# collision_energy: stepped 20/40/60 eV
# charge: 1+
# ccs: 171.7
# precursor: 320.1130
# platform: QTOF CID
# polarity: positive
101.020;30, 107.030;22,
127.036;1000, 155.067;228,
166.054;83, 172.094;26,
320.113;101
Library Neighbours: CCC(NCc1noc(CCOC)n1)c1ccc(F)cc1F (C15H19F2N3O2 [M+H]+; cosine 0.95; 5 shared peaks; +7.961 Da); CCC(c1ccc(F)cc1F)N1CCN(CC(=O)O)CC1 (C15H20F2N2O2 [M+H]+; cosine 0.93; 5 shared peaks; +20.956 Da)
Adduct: [M+H]+
Candidate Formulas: C12H14ClN9 (-1.1 ppm), C14H19F2NO3S (+1.1 ppm), C14H17ClF3N3 (-1.8 ppm), C15H12F3N5 (+3.9 ppm), C10H15F2N7OS (+9.5 ppm); 53 CHNOPSFCl formulas within 10 ppm
Formula: C14H19F2NO3S
Groups: amide, sulfone, benzene ring, aryl fluoride
Smiles: CCCS(=O)(=O)CC(=O)NCC(C)c1ccc(F)c(F)c1
